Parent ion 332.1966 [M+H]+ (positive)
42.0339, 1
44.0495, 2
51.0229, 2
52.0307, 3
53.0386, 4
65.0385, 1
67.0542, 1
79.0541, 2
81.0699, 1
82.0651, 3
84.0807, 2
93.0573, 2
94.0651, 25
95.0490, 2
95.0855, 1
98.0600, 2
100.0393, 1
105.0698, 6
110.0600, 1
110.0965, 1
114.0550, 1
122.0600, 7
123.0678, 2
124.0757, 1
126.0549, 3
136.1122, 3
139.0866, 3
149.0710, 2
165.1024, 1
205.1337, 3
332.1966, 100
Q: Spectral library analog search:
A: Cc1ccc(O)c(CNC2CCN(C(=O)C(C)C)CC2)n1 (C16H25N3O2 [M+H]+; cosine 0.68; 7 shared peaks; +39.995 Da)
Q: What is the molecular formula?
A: C18H25N3O3
Q: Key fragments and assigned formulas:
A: 139.0866 C7H11N2O+; 122.0600 C7H8NO+; 105.0698 C8H9+; 94.0651 C6H8N+; 53.0386 C4H5+
Q: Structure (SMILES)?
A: CN1CC2(CC3CCC(C2)N3Cc2ccn(C)c(=O)c2)OCC1=O
Q: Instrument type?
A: Orbitrap ID-X, MSn scans merged into one pseudo-MS2
Q: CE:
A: stepped or merged NCE 20/40/60
